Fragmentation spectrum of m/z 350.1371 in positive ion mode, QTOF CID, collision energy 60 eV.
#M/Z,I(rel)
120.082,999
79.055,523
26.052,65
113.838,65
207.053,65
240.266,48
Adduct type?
[M+Na]+
exact_mass_neutral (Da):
327.1471
Elemental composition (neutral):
C19H21NO4
What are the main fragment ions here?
120.082 C8H10N+, 79.055 C6H7+
Rings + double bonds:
10
Tentative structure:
C1(O)CC(c2cccc(OC)c2)N(C(=O)c2ccoc2C2CC2)C1
